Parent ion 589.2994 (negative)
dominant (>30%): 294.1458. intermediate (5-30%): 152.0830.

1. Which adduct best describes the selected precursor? [2M-H]-
2. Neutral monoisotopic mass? 295.1532
3. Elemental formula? C14H21N3O4
4. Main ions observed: 294.1458 C14H20N3O4-; 152.0830 C7H10N3O-
5. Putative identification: 4-({[5-(propan-2-yl)-1H-pyrazol-3-yl]formamido}methyl)oxane-4-carboxylic acid
6. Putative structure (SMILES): CC(C)c1cc(C(=O)NCC2(C(=O)O)CCOCC2)n[nH]1
7. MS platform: Bruker timsTOF Pro 2
8. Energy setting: 40 eV
9. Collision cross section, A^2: 231.5
